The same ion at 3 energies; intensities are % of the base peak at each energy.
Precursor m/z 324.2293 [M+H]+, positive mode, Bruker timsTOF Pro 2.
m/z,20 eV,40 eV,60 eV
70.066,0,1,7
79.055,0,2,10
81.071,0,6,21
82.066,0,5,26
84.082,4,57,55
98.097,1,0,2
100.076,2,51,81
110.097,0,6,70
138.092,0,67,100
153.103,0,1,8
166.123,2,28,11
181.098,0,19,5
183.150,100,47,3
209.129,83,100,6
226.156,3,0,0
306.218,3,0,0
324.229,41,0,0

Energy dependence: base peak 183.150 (C10H19N2O+) at low CE -> 138.092 (C8H12NO+) at high CE.
{"formula": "C17H29N3O3", "smiles": "O=C(NC1CCC(O)CC1)N1CCC(N2CCCCC2=O)CC1"}
